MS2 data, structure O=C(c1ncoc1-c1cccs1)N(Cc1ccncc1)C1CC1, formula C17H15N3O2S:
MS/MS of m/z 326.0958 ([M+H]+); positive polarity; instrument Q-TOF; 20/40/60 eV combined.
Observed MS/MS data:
mz 79.042 intensity 86 (C5H5N+)
mz 80.049 intensity 76 (C5H6N+)
mz 92.050 intensity 44 (C6H6N+)
mz 93.058 intensity 480 (C6H7N+)
mz 106.065 intensity 563
mz 107.064 intensity 115
mz 119.061 intensity 97 (C7H7N2+)
mz 120.081 intensity 67
mz 122.006 intensity 126 (C6H4NS+)
mz 132.079 intensity 70
mz 133.077 intensity 153 (C8H9N2+)
mz 147.092 intensity 86 (C9H11N2+)
mz 148.100 intensity 285 (C9H12N2+)
mz 150.002 intensity 43 (C7H4NOS+)
mz 177.996 intensity 108 (C8H4NO2S+)
mz 326.097 intensity 1000 (C17H16N3O2S+)
Ion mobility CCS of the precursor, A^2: 178.8
